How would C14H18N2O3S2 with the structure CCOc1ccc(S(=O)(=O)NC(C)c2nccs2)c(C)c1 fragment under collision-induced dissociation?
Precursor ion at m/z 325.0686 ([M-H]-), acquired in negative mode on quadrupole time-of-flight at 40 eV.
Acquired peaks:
83.9920,100 "C3H2NS-" | 106.0421,6 "C7H6O-" | 120.0560,2 | 122.0368,3 | 135.0807,6 "C9H11O-" | 199.0439,16 "C9H11O3S-"
240.0685,3 "C11H14NO3S-"
